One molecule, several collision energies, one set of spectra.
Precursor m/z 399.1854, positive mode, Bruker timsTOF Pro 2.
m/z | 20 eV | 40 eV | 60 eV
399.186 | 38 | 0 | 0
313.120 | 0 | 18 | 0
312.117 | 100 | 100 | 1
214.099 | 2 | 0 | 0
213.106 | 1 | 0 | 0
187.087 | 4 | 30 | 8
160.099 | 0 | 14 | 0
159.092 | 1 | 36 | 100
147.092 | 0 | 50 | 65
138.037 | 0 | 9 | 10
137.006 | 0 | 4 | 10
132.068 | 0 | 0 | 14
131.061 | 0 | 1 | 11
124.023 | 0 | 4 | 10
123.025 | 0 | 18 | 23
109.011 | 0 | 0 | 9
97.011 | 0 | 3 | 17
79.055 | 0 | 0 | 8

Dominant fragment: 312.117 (C17H18N3OS+) at low energy, 159.092 (C10H11N2+) at high energy.
1. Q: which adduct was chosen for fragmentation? [M+H]+
2. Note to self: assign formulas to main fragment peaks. 312.117 C17H18N3OS+; 187.087 C11H11N2O+; 159.092 C10H11N2+; 147.092 C9H11N2+; 138.037 C7H8NS+; 137.006 C7H5OS+; 132.068 C8H8N2+; 131.061 C8H7N2+
3. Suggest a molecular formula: C21H26N4O2S
4. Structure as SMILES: CCc1nc2ccccc2n1CC(=O)NCC(c1cccs1)N1CCOCC1
